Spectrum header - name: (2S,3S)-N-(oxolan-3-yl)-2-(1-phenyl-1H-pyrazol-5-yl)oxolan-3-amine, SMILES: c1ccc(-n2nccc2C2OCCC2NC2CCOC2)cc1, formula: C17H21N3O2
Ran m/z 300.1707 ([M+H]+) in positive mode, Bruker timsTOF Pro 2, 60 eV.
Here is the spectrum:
{"x": [77.039,91.055,103.055,104.050,115.055,117.058,130.066,140.050,145.077,156.070,157.077,167.073,169.079,181.077], "rel": [0.21,0.10,0.28,0.06,0.07,0.39,1.00,0.06,0.22,0.16,0.24,0.31,0.07,0.09]}
CCS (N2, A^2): 166.4
